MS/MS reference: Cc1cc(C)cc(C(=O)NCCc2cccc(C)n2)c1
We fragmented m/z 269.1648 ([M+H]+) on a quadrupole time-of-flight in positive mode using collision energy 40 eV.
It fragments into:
77.039 | 10%;
79.054 | 13%;
103.055 | 10%;
105.070 | 92%;
120.081 | 100%;
133.065 | 77%
Ion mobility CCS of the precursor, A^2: 168.2
